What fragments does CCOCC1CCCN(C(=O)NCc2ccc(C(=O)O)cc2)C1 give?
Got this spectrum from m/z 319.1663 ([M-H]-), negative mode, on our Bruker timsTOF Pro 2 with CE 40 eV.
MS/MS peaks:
intense (over 30%) | 104.0513 [C7H6N-]	112.0772 [C6H10NO-]	114.0920 [C6H12NO-]
moderate (5 to 30%) | 132.0446 [C8H6NO-]	185.1287 [C9H17N2O2-]	83.0515 [C5H7O-]	102.0359 [C7H4N-]	110.0606 [C6H8NO-]
faint (up to 5%) | 77.0394 [C6H5-]	176.0333 [C9H6NO3-]
